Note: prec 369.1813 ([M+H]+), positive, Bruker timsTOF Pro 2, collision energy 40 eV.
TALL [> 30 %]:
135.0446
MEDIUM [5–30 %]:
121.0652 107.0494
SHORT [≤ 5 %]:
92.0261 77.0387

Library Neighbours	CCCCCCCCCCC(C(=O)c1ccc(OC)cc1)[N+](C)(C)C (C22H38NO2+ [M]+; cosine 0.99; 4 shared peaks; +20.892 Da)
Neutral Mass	368.1736
Formula	C21H24N2O4
Diagnostic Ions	135.0446 = methylenedioxybenzyl or methoxybenzoyl, 121.0652 = methoxybenzyl, 107.0494 = hydroxybenzyl, 77.0387 = phenyl
Rdbe	11
Groups	amide; methoxy; benzene ring; piperazine
Smiles	COc1ccc(CC(=O)N2CCN(C(=O)c3ccc(OC)cc3)CC2)cc1
